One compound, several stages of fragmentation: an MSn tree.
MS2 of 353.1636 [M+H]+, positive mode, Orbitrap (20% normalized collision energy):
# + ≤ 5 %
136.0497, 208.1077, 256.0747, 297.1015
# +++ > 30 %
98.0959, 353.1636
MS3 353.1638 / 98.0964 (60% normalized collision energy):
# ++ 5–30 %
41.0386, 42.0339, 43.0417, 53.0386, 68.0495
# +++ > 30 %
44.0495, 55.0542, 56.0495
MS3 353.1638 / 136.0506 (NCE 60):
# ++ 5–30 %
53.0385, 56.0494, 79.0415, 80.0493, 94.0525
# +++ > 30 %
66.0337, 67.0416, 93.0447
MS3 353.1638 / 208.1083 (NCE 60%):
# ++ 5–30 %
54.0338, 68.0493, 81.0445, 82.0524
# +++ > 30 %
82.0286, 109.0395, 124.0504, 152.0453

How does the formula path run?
C16H25N4O3S+, minus C10H13N3O3S gives C6H12N+
C16H25N4O3S+, minus C10H19NO2S gives C6H6N3O+
Q: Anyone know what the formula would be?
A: C16H24N4O3S
Q: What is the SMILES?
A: CCCCn1nc2ccc(S(=O)(=O)N3CCCCCC3)cn2c1=O
Q: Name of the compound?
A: 6-(AZEPANE-1-SULFONYL)-2-BUTYL-2H,3H-[1,2,4]TRIAZOLO[4,3-A]PYRIDIN-3-ONE
